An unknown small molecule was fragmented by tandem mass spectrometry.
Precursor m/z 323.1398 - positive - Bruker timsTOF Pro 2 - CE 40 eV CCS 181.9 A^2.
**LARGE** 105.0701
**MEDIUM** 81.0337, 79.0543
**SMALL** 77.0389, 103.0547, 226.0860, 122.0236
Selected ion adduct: [M+H]+. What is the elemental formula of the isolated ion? C19H19N2O3+. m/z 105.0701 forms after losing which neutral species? C11H10N2O3. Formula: C19H18N2O3. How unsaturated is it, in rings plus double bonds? 12. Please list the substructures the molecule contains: amide; benzene ring; pyridine; furan. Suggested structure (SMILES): c1ccc(C(=O)NCc2ccoc2)c(=O)n1Cc1cccc(C)c1.
